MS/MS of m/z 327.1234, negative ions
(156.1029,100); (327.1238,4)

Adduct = [M-H]-
Neutral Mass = 328.1302
Candidate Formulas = C14H21ClN4O3 (+1.4 ppm), C11H22ClFN4O4 (-2.1 ppm), C12H20N6O3S (-3.3 ppm); 57 CHNOPSFCl formulas within 10 ppm
Formula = C14H21ClN4O3
Precursor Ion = C14H20ClN4O3-
Smiles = Cn1cc(Cl)c(CNC(=O)N2CCCCC2CCC(=O)O)n1
Instrument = Bruker timsTOF Pro 2
Collision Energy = 20 eV
Ccs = 175.9
